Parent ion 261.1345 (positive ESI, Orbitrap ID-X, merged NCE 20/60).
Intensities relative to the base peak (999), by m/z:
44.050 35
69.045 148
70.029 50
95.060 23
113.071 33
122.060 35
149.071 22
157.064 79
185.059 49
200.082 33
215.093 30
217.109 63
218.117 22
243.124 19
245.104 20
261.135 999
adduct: [M+H]+
formula: C13H16N4O2
class: Benzene and substituted derivatives / Aniline and substituted anilines
groups: alcohol, methoxy, aniline nitrogen, benzene ring, pyrimidine
smiles: COc1ccc(Nc2nccc(NCCO)n2)cc1
name: Cardiogenol C
